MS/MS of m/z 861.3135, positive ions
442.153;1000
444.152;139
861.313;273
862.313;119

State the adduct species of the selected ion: [2M+Na]+. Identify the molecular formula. C19H25N5O4S. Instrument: Bruker timsTOF Pro 2. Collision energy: 20 eV. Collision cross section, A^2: 274.3.
